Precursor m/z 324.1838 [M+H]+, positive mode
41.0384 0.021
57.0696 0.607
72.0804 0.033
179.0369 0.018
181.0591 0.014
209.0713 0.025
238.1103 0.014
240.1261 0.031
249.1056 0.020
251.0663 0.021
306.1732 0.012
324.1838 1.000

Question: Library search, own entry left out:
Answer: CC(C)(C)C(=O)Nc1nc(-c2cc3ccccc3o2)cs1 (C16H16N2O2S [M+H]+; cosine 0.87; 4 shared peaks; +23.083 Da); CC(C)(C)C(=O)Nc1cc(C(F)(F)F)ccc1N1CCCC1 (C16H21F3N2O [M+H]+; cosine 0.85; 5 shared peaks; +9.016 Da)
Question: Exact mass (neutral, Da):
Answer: 323.1764
Question: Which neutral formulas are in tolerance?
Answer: C17H26ClN3O (+0.3 ppm), C12H23F2N5O3 (-1.2 ppm), C15H22FN5O2 (+2.4 ppm), C13H27FN3O3P (-2.7 ppm); 10 CHNOPSFCl formulas within 5 ppm
Question: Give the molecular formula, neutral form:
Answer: C17H26ClN3O
Question: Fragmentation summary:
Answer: 240.1261 C12H19ClN3+, 72.0804 C4H10N+, 57.0696 C4H9+
Question: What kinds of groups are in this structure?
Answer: amide; tertiary amine; aniline nitrogen; benzene ring; piperazine; aryl chloride
Question: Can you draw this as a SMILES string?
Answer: C1CN(c2c(Cl)cccc2NC(=O)C(C)(C)C)CCN1CC
Question: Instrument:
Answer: Orbitrap ID-X
Question: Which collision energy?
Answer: merged NCE 20/45/60
